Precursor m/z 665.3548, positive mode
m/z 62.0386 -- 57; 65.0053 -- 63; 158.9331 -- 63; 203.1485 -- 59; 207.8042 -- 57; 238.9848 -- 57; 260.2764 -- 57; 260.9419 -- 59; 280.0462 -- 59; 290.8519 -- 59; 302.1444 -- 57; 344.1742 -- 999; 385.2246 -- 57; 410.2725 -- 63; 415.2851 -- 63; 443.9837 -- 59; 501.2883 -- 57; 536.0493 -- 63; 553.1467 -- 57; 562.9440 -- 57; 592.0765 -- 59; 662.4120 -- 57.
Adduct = [2M+Na]+
Formula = C20H23N3O
Fragments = 344.1742 C20H23N3NaO+
Groups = methoxy, secondary amine, benzene ring, pyridine, imidazole
Smiles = COCC(NCc1c(-c2ccccc2)nc2ccccn12)C1CC1
Instrument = Bruker timsTOF Pro 2
Collision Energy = 20/40/60 eV combined
Ccs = 247.0
